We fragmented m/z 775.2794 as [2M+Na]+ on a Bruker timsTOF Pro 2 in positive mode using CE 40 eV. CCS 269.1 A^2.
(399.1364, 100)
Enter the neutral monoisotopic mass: 376.1457. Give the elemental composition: C19H24N2O4S.
